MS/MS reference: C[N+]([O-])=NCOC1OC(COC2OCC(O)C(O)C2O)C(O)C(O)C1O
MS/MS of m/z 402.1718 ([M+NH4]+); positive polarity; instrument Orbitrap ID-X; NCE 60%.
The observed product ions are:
peak(45.0332, 160) (C2H5O+)
peak(57.0331, 554) (C3H5O+)
peak(61.0392, 999) (CH5N2O+)
peak(69.0330, 415) (C4H5O+)
peak(73.0279, 672) (C3H5O2+)
peak(73.0391, 524) (C2H5N2O+)
peak(85.0279, 534) (C4H5O2+)
peak(97.0278, 403) (C5H5O2+)
